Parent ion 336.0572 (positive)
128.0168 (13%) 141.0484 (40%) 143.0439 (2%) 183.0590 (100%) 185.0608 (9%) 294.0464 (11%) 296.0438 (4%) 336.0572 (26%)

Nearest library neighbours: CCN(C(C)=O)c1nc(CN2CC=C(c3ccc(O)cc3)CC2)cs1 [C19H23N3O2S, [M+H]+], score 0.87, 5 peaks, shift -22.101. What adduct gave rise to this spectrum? [M+H]+. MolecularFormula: C15H14ClN3O2S. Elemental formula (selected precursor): C15H15ClN3O2S+. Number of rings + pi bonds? 10. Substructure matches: amide, nitrile, benzene ring, thiazole, aryl chloride. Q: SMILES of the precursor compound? CCN(C(C)=O)c1nc(COc2ccc(C#N)cc2Cl)cs1. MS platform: Bruker timsTOF Pro 2. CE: 20 eV. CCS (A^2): 177.5.
